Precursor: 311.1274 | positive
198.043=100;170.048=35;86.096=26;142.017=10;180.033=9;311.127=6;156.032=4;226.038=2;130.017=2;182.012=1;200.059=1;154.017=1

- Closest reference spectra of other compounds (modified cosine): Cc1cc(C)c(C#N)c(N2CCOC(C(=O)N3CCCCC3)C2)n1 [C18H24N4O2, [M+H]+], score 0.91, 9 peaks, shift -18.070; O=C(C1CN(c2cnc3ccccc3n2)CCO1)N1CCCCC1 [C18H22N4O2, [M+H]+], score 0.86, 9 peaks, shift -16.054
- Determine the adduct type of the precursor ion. [M+H]+
- Formula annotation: C14H19ClN4O2
- Groups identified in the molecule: amide; piperidine; morpholine; pyrimidine; aryl chloride
- Give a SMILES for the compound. O=C(C1CN(c2ncc(Cl)cn2)CCO1)N1CCCCC1
- What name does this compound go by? 4-(5-chloropyrimidin-2-yl)-2-(piperidine-1-carbonyl)morpholine
- Which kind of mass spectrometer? Orbitrap ID-X
- Which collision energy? NCE 45
